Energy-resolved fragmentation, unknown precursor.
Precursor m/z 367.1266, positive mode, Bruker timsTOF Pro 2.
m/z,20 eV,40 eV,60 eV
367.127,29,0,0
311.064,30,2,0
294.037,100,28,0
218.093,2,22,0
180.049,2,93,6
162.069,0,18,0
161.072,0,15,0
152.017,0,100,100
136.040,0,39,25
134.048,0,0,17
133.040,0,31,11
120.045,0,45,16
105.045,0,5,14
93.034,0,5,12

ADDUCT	[M+H]+
FRAGMENTS	311.064 C12H15N4O2S2+, 294.037 C12H12N3O2S2+, 120.045 C7H6NO+, 93.034 C6H5O+
FORMULA	C16H22N4O2S2
SMILES	CCOc1ccccc1Nc1nnc(SCC(=O)NC(C)(C)C)s1
NAME	N-tert-butyl-2-({5-[(2-ethoxyphenyl)amino]-1,3,4-thiadiazol-2-yl}sulfanyl)acetamide
